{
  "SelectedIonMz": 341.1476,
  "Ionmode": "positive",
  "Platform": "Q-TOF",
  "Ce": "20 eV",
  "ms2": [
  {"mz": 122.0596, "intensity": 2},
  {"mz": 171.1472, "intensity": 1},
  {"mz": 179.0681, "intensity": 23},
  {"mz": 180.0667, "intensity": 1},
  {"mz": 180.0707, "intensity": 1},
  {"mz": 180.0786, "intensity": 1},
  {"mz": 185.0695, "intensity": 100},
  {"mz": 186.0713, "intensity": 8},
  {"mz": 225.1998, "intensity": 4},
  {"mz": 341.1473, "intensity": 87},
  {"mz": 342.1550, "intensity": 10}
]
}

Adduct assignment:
[M+Na]+
Write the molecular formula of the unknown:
C17H22N2O4
Major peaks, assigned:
185.0695 C9H10N2NaO+, 179.0681 C8H12NaO3+
Identify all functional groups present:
carboxylic acid; amide; nitrile; benzene ring
2D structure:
CCOc1ccc(C#N)cc1NC(=O)CC(CC)(CC)C(=O)O
